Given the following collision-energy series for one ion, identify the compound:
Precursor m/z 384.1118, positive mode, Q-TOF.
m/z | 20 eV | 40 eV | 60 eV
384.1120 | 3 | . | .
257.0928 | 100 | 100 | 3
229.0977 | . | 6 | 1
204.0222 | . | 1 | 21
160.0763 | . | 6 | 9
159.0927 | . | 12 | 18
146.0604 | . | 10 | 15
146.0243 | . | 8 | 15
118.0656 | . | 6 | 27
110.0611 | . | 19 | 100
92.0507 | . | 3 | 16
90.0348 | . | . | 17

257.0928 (C14H13N2O3+) rules the low-energy spectrum, and 110.0611 (C6H8NO+) rules the high-energy one.
Adduct	[M+H]+
Fragments	257.0928 C14H13N2O3+, 146.0604 C9H8NO+, 146.0243 C8H4NO2+, 118.0656 C8H8N+, 110.0611 C6H8NO+, 92.0507 C6H6N+, 90.0348 C6H4N+
Formula	C20H18ClN3O3
Smiles	Cc1noc(C)c1CC(=O)Nc1cccc(C(=O)Nc2cccc(Cl)c2)c1
Name	N-(3-chlorophenyl)-3-[2-(3,5-dimethyl-1,2-oxazol-4-yl)acetamido]benzamide
